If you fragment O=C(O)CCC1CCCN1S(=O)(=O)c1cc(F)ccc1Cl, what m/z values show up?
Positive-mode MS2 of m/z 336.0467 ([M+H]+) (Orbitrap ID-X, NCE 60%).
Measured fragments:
#mz	relative abundance
81.0698	226
111.0240	243
112.0318	121
119.9603	191
137.9709	220
147.0007	239
156.9963	999
